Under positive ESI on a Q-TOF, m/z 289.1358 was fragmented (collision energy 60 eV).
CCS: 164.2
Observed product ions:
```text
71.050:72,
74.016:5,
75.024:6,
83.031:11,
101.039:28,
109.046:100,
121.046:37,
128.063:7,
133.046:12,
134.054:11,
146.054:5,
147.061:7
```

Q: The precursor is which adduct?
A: [M+H]+
Q: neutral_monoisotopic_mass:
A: 288.1274
Q: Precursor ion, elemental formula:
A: C16H18FN2O2+
Q: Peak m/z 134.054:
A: C9H7F+
Q: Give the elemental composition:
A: C16H17FN2O2
Q: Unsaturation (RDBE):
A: 9
Q: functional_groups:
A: benzene ring, aryl fluoride
Q: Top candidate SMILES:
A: Fc1cccc(C2(c3nc(C4CCCO4)no3)CCC2)c1
